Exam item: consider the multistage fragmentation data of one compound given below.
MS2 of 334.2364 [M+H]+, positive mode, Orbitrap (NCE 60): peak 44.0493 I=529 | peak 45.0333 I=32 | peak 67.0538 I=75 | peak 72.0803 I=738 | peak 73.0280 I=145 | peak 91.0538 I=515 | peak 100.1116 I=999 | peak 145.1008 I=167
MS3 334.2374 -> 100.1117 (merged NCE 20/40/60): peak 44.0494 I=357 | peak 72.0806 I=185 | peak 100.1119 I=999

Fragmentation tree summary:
C20H32NO3+ -(C14H18O3)-> C6H14N+
1. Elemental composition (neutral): C20H31NO3
2. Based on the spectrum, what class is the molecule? Benzene and substituted derivatives
3. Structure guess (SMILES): CCN(CC)CCOCCOC(=O)C1(c2ccccc2)CCCC1
4. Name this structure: carbetapentane
